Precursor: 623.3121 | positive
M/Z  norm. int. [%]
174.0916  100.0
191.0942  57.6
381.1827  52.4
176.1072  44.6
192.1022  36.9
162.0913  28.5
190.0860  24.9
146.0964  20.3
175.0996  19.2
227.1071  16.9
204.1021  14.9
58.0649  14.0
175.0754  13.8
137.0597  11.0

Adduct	[M+H]+
Formula	C38H42N2O6
Smiles	COc1ccc2cc1Oc1ccc(cc1)CC1c3cc(c(OC)cc3CCN1C)Oc1c(OC)c(OC)cc3c1C(C2)N(C)CC3
Name	tetrandrine
Main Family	Menispermaceae
Instrument	Orbitrap ID-X
Collision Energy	45% (normalized)
